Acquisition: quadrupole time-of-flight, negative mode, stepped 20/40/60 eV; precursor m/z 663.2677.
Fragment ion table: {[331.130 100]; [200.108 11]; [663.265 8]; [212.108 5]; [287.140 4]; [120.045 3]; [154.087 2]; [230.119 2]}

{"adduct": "[2M-H]-", "formula": "C17H20N2O5", "fragments": "331.130 C17H19N2O5-; 287.140 C16H19N2O3-; 212.108 C14H14NO-; 200.108 C13H14NO-; 120.045 C7H6NO-", "groups": "carboxylic acid; amide; benzene ring; pyrrolidine", "smiles": "CNC(=O)C12CCOCC1CN(C(=O)c1cccc(C(=O)O)c1)C2"}
